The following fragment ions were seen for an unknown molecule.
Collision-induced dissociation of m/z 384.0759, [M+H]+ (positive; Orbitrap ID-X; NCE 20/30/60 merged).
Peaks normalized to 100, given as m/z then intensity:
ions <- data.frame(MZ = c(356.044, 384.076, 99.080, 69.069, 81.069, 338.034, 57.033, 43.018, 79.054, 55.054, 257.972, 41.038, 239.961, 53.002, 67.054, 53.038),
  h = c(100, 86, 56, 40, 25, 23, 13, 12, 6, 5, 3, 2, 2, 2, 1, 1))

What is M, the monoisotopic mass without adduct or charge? 383.0691
Formula: C18H19Cl2NO4
What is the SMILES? CCOC(=O)c1cn(CC2CCOCC2)c2cc(Cl)cc(Cl)c2c1=O
